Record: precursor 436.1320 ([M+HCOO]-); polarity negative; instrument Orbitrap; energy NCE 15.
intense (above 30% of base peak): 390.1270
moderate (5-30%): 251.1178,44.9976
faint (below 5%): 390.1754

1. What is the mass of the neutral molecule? 391.1354
2. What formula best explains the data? C22H21N3O2S
3. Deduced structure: O=C(NCc1cccs1)Nc1ccc2c(c1)N(C(=O)c1ccccc1)CCC2
